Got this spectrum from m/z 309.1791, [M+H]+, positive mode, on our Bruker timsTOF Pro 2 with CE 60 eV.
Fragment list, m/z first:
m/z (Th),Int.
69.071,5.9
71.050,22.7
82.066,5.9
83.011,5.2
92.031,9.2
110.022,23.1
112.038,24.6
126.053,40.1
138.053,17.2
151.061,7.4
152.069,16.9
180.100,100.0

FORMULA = C14H23F3N2O2
SMILES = O=C(CC1CCCO1)NCC1CCN(CC(F)(F)F)CC1
